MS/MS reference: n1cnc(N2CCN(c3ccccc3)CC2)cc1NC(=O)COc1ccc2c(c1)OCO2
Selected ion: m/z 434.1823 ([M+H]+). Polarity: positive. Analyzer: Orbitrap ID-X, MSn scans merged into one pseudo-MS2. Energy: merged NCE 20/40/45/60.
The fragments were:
m/z (Th)	RA
44.0495	5
57.0447	13
67.0290	22
110.0711	32
123.0664	51
132.0807	10
133.0885	8
137.0820	34
144.0807	5
145.0886	8
151.0389	4
165.0772	28
177.0771	8
178.0850	4
240.1246	5
256.1556	35
296.1507	19
297.1583	4
416.1715	5
434.1818	100
